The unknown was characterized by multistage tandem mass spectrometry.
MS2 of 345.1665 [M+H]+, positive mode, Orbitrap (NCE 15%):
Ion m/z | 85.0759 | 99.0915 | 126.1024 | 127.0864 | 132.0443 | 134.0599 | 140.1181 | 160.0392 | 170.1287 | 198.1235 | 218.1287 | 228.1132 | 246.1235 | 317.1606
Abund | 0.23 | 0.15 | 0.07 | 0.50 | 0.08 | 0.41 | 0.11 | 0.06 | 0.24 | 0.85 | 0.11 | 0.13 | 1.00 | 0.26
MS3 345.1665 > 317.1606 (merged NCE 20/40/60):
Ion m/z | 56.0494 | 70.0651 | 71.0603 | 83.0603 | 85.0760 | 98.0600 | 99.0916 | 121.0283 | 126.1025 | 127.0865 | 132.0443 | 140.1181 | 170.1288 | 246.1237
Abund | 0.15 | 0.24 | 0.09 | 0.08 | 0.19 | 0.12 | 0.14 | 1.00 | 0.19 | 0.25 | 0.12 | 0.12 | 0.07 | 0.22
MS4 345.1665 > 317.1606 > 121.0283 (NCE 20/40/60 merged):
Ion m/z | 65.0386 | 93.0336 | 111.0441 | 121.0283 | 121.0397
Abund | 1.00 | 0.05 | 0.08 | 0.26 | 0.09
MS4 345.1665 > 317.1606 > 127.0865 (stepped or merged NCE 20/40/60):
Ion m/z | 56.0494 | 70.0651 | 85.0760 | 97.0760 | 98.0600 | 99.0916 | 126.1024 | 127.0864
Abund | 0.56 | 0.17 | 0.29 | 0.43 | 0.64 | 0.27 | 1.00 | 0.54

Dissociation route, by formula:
C16H21N6O3+ -(N2)-> C16H21N4O3+ -(C10H10N2O2)-> C6H11N2O+
formula	C16H20N6O3
smiles	CCNC(=O)N1CCN(C(=O)Cn2nnc3ccccc3c2=O)CC1
